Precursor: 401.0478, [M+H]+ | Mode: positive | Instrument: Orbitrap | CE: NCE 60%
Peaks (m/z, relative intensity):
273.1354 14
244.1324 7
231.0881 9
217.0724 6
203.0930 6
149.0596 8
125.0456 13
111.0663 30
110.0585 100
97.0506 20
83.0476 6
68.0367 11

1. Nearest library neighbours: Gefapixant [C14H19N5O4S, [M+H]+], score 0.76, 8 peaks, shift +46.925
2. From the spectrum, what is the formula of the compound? C14H17IN4O2
3. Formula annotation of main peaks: 273.1354 C14H17N4O2+, 125.0456 C4H5N4O+, 111.0663 C4H7N4+, 110.0585 C4H6N4+, 97.0506 C3H5N4+
4. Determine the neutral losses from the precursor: HI (hydrogen iodide) to 273.1354
5. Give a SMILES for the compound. Nc1nc(N)ncc1Oc1cc(I)c(OC)cc1C(C)C
